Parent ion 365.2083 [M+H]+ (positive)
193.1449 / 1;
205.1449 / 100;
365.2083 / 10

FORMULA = C20H24N6O
FRAGMENTS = 205.1449 C11H17N4+
SMILES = c1ccc(-c2noc(CCN3CCCC(c4n[nH]c(C5CC5)n4)C3)n2)cc1
INSTRUMENT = Orbitrap ID-X
COLLISION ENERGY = NCE 20%
